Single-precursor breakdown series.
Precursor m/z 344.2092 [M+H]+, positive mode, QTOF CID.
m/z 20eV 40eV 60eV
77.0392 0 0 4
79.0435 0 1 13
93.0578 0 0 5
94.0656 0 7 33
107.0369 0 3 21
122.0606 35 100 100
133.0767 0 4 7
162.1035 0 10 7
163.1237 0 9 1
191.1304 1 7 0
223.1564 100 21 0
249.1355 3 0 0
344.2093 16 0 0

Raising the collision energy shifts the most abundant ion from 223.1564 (C11H19N4O+) to 122.0606 (C7H8NO+).
Main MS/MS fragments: 223.1564 C11H19N4O+; 122.0606 C7H8NO+; 94.0656 C6H8N+; 79.0435 C5H5N+
MolecularFormula: C18H25N5O2
Propose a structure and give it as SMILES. C1(C2CN(C(=O)c3cc[nH]c3CC)CC2c2nc(COC)n[nH]2)CC1
So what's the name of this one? 5-[(3R,4R)-4-cyclopropyl-1-(2-ethyl-1H-pyrrole-3-carbonyl)pyrrolidin-3-yl]-3-(methoxymethyl)-1H-1,2,4-triazole
